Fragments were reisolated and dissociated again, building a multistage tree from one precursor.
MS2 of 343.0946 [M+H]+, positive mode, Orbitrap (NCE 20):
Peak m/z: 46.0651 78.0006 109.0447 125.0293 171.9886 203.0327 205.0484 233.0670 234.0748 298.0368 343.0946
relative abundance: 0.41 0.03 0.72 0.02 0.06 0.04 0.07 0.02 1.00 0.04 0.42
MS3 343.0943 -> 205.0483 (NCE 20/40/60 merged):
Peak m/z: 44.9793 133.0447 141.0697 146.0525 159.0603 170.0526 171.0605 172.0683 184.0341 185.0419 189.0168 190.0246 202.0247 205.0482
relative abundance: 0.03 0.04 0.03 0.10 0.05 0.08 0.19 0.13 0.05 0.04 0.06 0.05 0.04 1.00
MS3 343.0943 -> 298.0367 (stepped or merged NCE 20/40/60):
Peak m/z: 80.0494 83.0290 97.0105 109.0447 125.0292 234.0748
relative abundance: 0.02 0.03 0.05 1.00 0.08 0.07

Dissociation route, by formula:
C15H20FN2O2S2+ -(C2H7N)-> C13H13FNO2S2+
1. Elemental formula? C15H19FN2O2S2
2. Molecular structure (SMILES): CN(C)C(CNS(=O)(=O)Cc1ccc(F)cc1)c1ccsc1
